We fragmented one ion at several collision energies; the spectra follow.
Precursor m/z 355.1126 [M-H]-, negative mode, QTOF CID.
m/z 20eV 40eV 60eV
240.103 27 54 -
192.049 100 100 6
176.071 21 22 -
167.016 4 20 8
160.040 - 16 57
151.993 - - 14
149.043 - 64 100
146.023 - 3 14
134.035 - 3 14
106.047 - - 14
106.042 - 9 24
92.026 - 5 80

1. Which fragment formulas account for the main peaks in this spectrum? 192.049 C10H10NOS-, 176.071 C10H10NO2-, 160.040 C9H6NO2-, 146.023 C8H4NO2-, 134.035 C8H6O2-, 106.042 C7H6O-, 92.026 C6H4O-
2. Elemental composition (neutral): C19H20N2O3S
3. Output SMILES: COc1ccc(C(=O)N2CSCC2C(=O)NCc2ccccc2)cc1
